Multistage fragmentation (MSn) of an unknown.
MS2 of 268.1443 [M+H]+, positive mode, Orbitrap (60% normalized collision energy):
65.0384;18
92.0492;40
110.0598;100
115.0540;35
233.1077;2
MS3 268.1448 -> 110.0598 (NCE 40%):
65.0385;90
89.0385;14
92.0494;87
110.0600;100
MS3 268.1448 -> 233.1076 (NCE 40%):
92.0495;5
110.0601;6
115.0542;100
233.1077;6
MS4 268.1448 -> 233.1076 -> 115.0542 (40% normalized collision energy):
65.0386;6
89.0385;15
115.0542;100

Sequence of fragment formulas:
C16H18N3O+ -(H5NO)-> C16H13N2+ -(C7H6N2)-> C9H7+
1. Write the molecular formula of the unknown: C16H17N3O
2. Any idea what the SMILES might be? c1(C(=O)NC2Cc3ccccc3C2N)cccc(C)n1
